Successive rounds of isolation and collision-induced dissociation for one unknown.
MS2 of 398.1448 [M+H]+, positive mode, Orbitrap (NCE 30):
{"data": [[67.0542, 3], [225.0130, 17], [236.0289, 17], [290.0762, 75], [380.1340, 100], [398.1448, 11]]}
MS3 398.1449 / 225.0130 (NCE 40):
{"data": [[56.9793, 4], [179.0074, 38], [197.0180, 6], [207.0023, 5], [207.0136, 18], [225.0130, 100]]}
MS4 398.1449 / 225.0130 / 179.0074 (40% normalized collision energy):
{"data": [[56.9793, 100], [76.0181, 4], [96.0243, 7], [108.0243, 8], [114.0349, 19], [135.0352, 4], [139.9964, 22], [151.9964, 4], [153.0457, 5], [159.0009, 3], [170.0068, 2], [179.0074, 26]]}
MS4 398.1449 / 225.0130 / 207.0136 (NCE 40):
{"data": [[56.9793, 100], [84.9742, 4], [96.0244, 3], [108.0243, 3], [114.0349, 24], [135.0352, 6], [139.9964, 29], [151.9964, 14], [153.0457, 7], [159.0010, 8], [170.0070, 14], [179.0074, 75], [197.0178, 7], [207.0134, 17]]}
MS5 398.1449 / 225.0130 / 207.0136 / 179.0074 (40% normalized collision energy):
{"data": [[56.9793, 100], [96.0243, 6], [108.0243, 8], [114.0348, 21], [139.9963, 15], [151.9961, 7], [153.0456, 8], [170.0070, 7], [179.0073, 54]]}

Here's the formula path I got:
C20H21FN5OS+, minus C8H16FN3 gives C12H5N2OS+
Formula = C20H20FN5OS
Smiles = Cc1cccc(NCC2CCCN2C(=O)c2csc(-c3ncccc3F)n2)n1
